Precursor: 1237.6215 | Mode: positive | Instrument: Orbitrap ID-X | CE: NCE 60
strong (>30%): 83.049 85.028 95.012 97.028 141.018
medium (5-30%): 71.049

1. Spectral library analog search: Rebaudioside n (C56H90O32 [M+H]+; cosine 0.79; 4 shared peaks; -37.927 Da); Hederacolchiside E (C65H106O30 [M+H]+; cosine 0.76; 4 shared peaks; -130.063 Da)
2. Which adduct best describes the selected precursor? [M+H]+
3. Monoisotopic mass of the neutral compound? 1236.6139
4. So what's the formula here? C59H96O27
5. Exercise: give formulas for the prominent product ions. 141.018 C6H5O4+, 97.028 C5H5O2+, 85.028 C4H5O2+
6. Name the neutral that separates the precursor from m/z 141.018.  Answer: C53H92O23
7. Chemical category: Lipids and lipid-like molecules > Prenol lipids > Terpene glycosides
8. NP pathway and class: Terpenoids; Triterpenoids; Oleanane triterpenoids
9. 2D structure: OC1COC(OC2C(CO)OC(OC3C(OC4CCC5(C)C(CCC6(C)C5CCC57OCC8(CCC(C)(C)CC85)C(O)CC67C)C4(C)C)OC(C(=O)O)C(O)C3OC3OC(CO)C(O)C(O)C3OC3OC(C)C(O)C(O)C3O)C(O)C2O)C(O)C1O
10. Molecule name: Primulic acid 2
11. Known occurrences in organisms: Primula veris
